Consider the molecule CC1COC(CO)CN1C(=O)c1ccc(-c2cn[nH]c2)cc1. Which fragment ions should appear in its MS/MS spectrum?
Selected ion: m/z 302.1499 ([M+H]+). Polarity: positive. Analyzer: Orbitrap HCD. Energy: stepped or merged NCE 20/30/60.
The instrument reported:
strong (>30%): 171.055 116.049
medium (5-30%): 302.150 161.071 143.060 89.038
weak (<5%): 134.060
